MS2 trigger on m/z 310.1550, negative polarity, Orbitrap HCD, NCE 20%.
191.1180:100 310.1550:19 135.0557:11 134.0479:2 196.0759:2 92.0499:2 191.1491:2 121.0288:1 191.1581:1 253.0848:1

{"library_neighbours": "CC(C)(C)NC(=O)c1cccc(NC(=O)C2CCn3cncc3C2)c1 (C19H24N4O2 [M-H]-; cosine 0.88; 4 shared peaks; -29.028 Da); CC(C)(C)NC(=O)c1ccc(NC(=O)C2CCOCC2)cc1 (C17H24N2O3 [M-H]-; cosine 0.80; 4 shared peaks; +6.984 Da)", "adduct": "[M-H]-", "candidate_formulas": "C12H26ClN3O4 (+3.5 ppm), C18H21N3O2 (-3.5 ppm), C16H20F3N3 (+4.3 ppm); 13 CHNOPSFCl formulas within 5 ppm", "formula": "C18H21N3O2", "smiles": "c1(NC(=O)NN(C(=O)c2ccccc2)C(C)(C)C)ccccc1", "name": "2-benzoyl-2-tert-butyl-N-phenylhydrazinecarboxamide"}
